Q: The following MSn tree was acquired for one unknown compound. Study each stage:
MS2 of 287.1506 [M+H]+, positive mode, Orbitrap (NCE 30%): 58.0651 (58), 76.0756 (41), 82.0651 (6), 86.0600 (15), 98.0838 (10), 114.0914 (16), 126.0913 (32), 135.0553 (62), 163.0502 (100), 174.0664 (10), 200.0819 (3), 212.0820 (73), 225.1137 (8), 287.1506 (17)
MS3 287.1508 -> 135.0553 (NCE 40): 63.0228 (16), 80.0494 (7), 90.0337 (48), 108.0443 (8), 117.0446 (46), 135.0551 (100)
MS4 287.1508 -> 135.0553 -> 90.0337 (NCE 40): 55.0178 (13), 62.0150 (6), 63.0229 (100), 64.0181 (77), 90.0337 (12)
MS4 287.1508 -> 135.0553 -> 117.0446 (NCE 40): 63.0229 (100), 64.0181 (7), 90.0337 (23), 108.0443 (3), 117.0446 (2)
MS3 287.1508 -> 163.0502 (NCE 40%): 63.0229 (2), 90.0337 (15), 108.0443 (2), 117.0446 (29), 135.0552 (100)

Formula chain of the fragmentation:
C15H19N4O2+ -(C8H12N2O)-> C7H7N2O+ -(CH3NO)-> C6H4N+
C15H19N4O2+ -(C8H12N2O)-> C7H7N2O+ -(H2O)-> C7H5N2+
Which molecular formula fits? C15H18N4O2
Q: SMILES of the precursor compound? Cc1nc(C(=O)N2CC3OCCN(C)C3C2)ccc1C#N
